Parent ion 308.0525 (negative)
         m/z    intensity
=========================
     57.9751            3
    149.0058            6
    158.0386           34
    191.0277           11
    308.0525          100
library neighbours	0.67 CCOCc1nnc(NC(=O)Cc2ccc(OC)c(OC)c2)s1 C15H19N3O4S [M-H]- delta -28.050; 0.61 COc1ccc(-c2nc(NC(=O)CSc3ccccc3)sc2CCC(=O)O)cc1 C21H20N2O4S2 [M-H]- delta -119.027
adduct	[M-H]-
candidate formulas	C6H18ClFN5O2PS (+2.1 ppm), C10H11ClF3N5O (-2.1 ppm), C13H15N3O2S2 (-2.6 ppm), C11H9F2N7S (-3.4 ppm), C15H10F3NO3 (-4.9 ppm); 34 CHNOPSFCl formulas within 5 ppm
formula	C13H15N3O2S2
smiles	n1nc(NC(=O)CSc2ccccc2)sc1COCC
instrument	Orbitrap ID-X
collision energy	NCE 20
